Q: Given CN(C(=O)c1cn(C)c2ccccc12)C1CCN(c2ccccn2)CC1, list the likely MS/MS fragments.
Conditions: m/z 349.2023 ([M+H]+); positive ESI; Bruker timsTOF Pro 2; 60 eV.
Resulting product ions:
{"peak_mz": [77.039, 103.055, 107.061, 128.050, 130.066, 158.061],
 "y": [10, 21, 5, 6, 51, 100]}
